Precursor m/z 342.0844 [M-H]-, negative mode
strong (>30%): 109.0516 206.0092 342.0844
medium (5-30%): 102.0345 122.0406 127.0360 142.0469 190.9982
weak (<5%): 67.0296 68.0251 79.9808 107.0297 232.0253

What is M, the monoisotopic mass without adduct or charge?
343.0915
Top-ranked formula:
C13H15F2N5O2S
Functional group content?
sulfonamide, benzene ring, piperazine
In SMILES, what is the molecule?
O=S(=O)(c1cccc(C(F)F)c1)N1CCN(c2ncn[nH]2)CC1
Instrument:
Orbitrap ID-X
Collision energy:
stepped or merged NCE 20/30/45/60
